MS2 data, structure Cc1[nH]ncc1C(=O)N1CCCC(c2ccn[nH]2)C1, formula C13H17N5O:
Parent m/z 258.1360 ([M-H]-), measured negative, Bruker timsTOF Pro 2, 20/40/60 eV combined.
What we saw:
Intense at m/z 258.1366, 150.1042.
Moderate at m/z 81.0461.
Faint at m/z 148.0881, 93.0463.
Ion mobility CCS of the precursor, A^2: 162.6
